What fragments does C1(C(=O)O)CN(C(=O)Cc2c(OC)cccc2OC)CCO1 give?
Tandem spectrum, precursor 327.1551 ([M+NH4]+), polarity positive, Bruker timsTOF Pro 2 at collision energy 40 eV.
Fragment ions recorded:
m/z;Abundance;Annotation
91.0554;0.08;C7H7+
104.0521;0.03;
119.0502;0.48;C8H7O+
132.0454;1.00;C8H6NO+
224.1078;0.10;
